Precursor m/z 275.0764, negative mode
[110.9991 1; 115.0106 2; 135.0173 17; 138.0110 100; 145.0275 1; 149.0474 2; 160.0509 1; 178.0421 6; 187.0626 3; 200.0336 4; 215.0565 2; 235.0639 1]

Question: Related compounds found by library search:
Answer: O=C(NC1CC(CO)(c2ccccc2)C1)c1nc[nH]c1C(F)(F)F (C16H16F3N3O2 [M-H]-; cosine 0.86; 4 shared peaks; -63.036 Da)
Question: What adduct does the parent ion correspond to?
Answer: [M-H]-
Question: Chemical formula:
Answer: C10H11F3N4O2
Question: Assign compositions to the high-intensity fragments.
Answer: 178.0421 C8H5FN3O-, 138.0110 C5HFN3O-, 135.0173 C4H2F3N2-
Question: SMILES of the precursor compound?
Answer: CN1CC(NC(=O)c2nc[nH]c2C(F)(F)F)CC1=O
Question: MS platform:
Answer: Bruker timsTOF Pro 2
Question: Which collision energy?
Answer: 40 eV
Question: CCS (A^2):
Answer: 159.0
